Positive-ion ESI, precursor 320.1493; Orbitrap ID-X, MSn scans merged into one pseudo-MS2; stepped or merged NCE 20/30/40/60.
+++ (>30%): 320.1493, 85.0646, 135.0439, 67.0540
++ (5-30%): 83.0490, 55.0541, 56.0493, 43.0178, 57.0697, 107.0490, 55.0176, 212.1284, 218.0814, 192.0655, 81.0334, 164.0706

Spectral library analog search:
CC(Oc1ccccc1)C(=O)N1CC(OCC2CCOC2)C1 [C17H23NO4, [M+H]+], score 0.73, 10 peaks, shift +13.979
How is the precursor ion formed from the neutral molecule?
[M+H]+
What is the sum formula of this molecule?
C17H21NO5
Top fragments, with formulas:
135.0439 C8H7O2+; 85.0646 C5H9O+; 83.0490 C5H7O+; 67.0540 C5H7+; 55.0541 C4H7+
Functional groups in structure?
amide, benzene ring
In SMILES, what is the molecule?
C(OC1CN(C(=O)C2COc3ccccc3O2)C1)C1CCOC1
